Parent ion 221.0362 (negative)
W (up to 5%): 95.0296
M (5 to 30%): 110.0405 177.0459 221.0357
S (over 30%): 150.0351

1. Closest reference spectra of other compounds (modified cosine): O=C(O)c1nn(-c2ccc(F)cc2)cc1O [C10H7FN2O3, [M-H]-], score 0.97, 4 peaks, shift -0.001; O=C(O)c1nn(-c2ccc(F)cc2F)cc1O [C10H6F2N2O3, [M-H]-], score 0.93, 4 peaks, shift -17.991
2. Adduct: [M-H]-
3. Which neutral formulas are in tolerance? C6H6N8S (-0.6 ppm), C6H11F4O2P (+0.9 ppm), C5H8ClFN6O (+1.2 ppm), C7H12Cl2N4 (-1.9 ppm), C10H7FN2O3 (-2.7 ppm); 9 CHNOPSFCl formulas within 5 ppm
4. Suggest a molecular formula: C10H7FN2O3
5. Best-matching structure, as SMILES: O=C(O)c1nn(-c2cccc(F)c2)cc1O
6. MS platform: Orbitrap ID-X
7. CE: NCE 20%
